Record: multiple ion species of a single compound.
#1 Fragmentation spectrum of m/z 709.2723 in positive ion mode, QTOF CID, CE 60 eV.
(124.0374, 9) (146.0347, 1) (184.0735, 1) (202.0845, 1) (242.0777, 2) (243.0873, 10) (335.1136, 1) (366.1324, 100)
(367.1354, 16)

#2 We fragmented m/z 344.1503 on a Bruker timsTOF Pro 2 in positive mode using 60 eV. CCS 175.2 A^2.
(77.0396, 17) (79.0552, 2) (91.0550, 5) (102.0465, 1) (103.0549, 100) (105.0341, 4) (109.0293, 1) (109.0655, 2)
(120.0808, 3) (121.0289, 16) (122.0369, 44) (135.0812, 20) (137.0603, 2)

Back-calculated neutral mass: 343.1415 from 709.2723 as [2M+Na]+; 343.1430 from 344.1503 as [M+H]+.
Elemental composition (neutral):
C19H21NO5
Fragmentation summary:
from the [2M+Na]+ precursor, 366.1324 C19H21NNaO5+; 124.0374 C4H7NNaO2+
So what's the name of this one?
methyl 2-[2-(2-methoxyphenoxy)acetamido]-2-phenylpropanoate
Structure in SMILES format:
COC(=O)C(C)(NC(=O)COc1ccccc1OC)c1ccccc1
